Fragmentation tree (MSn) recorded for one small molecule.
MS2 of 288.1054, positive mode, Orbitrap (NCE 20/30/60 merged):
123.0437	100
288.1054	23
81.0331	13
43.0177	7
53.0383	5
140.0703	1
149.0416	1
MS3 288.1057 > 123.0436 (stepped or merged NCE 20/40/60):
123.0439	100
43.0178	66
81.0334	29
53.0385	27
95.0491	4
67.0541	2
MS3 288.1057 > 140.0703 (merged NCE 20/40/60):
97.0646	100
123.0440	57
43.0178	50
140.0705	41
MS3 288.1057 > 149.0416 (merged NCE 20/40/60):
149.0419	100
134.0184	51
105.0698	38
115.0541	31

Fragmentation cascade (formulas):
C16H18NO2S+ -(C9H11NS)-> C7H7O2+
C16H18NO2S+ -(C9H8S)-> C7H10NO2+
C16H18NO2S+ -(C7H9NO2)-> C9H9S+
Which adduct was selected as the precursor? [M+H-H2O]+. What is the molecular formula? C16H19NO3S. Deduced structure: N(CC1(O)CCCc2sccc21)C(=O)c1cc(C)oc1C.
